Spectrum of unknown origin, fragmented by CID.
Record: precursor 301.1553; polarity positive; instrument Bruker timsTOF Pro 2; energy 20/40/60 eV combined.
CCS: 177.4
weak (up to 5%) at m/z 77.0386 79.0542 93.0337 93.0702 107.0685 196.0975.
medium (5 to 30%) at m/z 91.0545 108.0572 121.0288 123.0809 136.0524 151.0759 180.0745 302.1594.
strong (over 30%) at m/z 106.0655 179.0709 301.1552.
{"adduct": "[M+H]+", "formula": "C17H20N2O3", "smiles": "COc1cc(C(=O)NCCc2ccccn2)cc(OC)c1C"}
